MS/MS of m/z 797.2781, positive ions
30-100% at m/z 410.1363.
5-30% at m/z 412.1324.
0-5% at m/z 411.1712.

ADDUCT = [2M+Na]+
FORMULA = C19H22ClN5O2
INSTRUMENT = Bruker timsTOF Pro 2
COLLISION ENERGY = 20/40/60 eV combined
CCS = 274.9
